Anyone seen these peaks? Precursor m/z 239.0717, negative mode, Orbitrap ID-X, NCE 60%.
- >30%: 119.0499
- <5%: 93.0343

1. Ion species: [M-H]-
2. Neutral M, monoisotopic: 240.0786
3. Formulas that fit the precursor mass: C15H12O3 (+1.4 ppm), C10H15F3OS (-2.5 ppm), C7H16N2O5S (+4.1 ppm); 11 CHNOPSFCl formulas within 5 ppm
4. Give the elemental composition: C15H12O3
5. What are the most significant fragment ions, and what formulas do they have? 119.0499 C8H7O-
6. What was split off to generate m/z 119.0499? C7H4O2
7. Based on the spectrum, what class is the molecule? Phenylpropanoids and polyketides > Flavonoids > Flavans
8. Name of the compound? 2-(4-HYDROXY-PHENYL)-CHROMAN-4-ONE
9. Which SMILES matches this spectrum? O=C1CC(c2ccc(O)cc2)Oc2ccccc21
10. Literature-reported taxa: Dianthus caryophyllus
